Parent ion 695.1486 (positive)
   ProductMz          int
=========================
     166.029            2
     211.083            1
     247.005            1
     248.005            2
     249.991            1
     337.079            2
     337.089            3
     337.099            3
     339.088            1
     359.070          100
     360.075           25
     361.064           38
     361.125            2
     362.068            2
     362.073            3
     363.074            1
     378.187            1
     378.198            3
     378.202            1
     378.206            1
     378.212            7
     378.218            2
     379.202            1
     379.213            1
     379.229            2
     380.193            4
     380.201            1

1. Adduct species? [2M+Na]+
2. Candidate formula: C15H17ClN4OS
3. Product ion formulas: 359.070 C15H17ClN4NaOS+
4. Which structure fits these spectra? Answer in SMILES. CC(Sc1nnc(-c2ccccc2Cl)n1C)C(=O)NC1CC1
5. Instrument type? Bruker timsTOF Pro 2
6. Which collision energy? 40 eV
7. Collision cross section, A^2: 251.6
